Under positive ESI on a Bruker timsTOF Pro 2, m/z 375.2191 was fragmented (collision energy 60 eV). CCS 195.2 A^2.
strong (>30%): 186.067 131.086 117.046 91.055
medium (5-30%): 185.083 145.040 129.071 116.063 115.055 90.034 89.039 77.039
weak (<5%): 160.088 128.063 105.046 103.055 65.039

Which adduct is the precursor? [M+H]+. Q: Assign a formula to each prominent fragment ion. 186.067 C10H8N3O+; 185.083 C10H9N4+; 131.086 C10H11+; 129.071 C10H9+; 116.063 C9H8+; 91.055 C7H7+; 89.039 C7H5+; 77.039 C6H5+. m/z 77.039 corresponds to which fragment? C6H5+. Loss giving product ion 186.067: C13H19N. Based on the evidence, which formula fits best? C23H26N4O. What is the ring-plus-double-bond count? 13. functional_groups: amide; benzene ring. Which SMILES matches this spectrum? CCCN(C(=O)c1nc(C)n(-c2ccccc2)n1)C1CCc2ccccc2C1.
